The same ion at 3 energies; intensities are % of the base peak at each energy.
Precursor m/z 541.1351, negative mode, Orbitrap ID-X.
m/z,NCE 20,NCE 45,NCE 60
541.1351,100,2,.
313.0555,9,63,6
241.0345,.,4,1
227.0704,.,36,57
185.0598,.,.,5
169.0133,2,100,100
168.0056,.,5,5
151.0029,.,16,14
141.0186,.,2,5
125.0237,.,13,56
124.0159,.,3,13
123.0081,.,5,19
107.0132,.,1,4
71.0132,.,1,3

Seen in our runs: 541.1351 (C27H25O12-) tops the low-energy scan, 169.0133 (C7H5O5-) tops the high-energy scan.
How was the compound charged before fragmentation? [M-H]-. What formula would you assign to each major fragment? 313.0555 C13H13O9-; 227.0704 C14H11O3-; 169.0133 C7H5O5-; 151.0029 C7H3O4-; 125.0237 C6H5O3-; 124.0159 C6H4O3-; 123.0081 C6H3O3-. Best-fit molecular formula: C27H26O12. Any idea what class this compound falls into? Stilbenes. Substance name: Resveratrol 4'-(6-galloylglucoside). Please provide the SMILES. O=C(OCC1OC(Oc2ccc(C=Cc3cc(O)cc(O)c3)cc2)C(O)C(O)C1O)c1cc(O)c(O)c(O)c1. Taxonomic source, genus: Rheum.
